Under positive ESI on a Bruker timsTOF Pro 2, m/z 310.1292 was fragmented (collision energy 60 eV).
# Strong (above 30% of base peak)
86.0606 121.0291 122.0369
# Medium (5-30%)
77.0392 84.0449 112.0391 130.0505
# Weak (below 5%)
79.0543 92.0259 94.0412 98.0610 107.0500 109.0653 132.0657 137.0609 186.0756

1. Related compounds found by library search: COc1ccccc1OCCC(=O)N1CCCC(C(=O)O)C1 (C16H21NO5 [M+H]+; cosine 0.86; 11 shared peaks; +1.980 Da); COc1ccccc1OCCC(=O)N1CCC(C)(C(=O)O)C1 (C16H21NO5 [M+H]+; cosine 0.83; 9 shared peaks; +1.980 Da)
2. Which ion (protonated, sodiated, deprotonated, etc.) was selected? [M+H]+
3. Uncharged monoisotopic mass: 309.1212
4. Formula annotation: C15H19NO6
5. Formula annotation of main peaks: 130.0505 C5H8NO3+, 122.0369 C7H6O2+, 121.0291 C7H5O2+, 86.0606 C4H8NO+, 77.0392 C6H5+
6. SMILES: COc1ccccc1OCCC(=O)N1CCOCC1C(=O)O
7. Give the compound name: 4-[3-(2-methoxyphenoxy)propanoyl]morpholine-3-carboxylic acid
